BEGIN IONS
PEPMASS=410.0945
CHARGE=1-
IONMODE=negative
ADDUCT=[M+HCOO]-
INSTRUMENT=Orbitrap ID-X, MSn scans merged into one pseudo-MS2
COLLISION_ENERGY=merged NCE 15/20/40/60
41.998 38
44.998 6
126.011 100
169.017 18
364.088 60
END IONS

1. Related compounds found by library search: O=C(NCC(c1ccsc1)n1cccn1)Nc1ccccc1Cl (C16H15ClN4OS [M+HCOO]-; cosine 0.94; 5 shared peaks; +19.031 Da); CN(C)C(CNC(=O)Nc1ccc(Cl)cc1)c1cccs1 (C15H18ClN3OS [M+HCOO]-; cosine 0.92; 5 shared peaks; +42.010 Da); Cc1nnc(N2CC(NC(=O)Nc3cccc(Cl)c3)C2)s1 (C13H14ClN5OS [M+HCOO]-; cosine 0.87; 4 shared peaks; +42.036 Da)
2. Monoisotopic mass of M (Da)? 365.0965
3. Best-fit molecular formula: C17H20ClN3O2S
4. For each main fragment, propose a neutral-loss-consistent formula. 364.088 C17H19ClN3O2S-; 169.017 C7H6ClN2O-; 126.011 C6H5ClN-; 41.998 CNO-
5. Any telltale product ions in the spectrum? 41.998 = cyanate
6. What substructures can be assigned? tertiary amine, urea, benzene ring, morpholine, thiophene, aryl chloride
7. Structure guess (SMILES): C1CN(C(CNC(=O)Nc2cccc(Cl)c2)c2cccs2)CCO1
